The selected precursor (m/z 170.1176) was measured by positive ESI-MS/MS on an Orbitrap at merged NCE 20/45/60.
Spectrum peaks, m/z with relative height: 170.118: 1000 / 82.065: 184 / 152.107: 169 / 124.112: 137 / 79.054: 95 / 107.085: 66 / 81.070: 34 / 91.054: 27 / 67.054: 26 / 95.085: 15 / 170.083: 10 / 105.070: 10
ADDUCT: [M+H]+
NEUTRAL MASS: 169.1103
NEUTRAL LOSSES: H2O (water) to 152.107, CH2O2 (formic acid (or H2O + CO)) to 124.112, C4H8O2 (C4H8O2) to 82.065
FORMULA: C9H15NO2
SMILES: C1CC(C(=O)O)CC2NCCC12
NAME: octahydro-1H-indole-6-carboxylic acid
